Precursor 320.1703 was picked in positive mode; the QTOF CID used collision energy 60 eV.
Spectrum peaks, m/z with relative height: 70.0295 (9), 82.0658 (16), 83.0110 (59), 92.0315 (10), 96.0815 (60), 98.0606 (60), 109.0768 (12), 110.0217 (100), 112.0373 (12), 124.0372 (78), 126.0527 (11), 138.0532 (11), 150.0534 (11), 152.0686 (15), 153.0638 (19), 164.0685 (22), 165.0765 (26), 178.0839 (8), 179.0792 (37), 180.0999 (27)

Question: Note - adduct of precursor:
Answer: [M+H]+
Question: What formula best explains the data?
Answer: C13H20F3N5O
Question: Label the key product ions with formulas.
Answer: 124.0372 C4H5F3N+, 110.0217 C3H3F3N+, 98.0606 C5H8NO+
Question: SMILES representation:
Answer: FC(F)(F)CN1CCN(C(=O)CCn2ccnn2)C(C)(C)C1
